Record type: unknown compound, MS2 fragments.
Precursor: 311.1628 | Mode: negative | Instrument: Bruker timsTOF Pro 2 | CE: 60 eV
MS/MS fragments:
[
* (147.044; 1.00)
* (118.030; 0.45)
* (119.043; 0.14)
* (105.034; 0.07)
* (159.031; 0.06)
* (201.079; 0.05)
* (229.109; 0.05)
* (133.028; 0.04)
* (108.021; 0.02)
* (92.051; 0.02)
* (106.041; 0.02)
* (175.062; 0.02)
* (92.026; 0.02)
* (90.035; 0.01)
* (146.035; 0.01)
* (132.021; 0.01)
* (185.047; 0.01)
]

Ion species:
[M-H]-
Identify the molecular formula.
C16H20N6O
Connectivity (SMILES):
c1cc2[nH]c(CN3CCCCC3c3ccnn3C)cc(=O)n2n1
